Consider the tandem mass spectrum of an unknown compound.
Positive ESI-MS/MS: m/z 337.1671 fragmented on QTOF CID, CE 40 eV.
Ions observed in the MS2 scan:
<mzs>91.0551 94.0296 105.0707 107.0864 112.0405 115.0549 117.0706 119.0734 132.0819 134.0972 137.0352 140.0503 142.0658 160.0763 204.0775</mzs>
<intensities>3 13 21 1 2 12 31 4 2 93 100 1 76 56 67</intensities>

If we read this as [M+H]+, the neutral should be 337.1671 - 1.0073 = 336.1598 Da.
With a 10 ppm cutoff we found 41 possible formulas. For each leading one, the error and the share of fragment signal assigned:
C16H21FN4O3 +0.2 ppm, 100%
C19H20N4O2 +3.6 ppm, 100%
C16H24N4O2S -6.5 ppm, 100%
Tied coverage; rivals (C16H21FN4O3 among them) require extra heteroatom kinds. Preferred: C19H20N4O2, +3.6 ppm, RDBE 12.
Fragments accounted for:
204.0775 C10H10N3O2+, loss of C9H11N
160.0763 C10H10NO+, loss of C9H11N3O
142.0658 C10H8N+, loss of C9H13N3O2
137.0352 C6H5N2O2+, loss of C13H16N2
134.0972 C9H12N+, loss of C10H9N3O2
117.0706 C9H9+, loss of C10H12N4O2
115.0549 C9H7+, loss of C10H14N4O2
105.0707 C8H9+, loss of C11H12N4O2
94.0296 C5H4NO+, loss of C14H17N3O
Putative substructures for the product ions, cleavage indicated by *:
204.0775 *C(=O)Nc1ncccc1OCCCC#N
160.0763 *C(=O)N1CCc2ccccc2C1
137.0352 *Oc1cccnc1NC(*)=O
134.0972 *N1CCc2ccccc2C1
In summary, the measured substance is C1CN(C(=O)Nc2ncccc2OCCCC#N)Cc2ccccc21, of composition C19H20N4O2.
